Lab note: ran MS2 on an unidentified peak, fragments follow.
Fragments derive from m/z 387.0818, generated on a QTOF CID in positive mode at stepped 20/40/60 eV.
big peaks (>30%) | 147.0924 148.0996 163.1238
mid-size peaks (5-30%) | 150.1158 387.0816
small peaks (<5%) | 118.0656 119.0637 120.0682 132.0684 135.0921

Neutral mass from [M+H]+: 387.0818 - 1.0073 = 386.0745 Da.
The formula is C18H19BrN4O (+0.8 ppm, RDBE 11).
Peak-by-peak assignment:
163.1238 C10H15N2+, loss of C8H5BrN2O
150.1158 C9H14N2+, loss of C9H6BrN2O
148.0996 C9H12N2+, loss of C9H8BrN2O
147.0924 C9H11N2+, loss of C9H9BrN2O
135.0921 C8H11N2+, loss of C10H9BrN2O
Compound: CN(C)c1ccccc1N(C)Cc1nnc(-c2ccccc2Br)o1; Formula: C18H19BrN4O
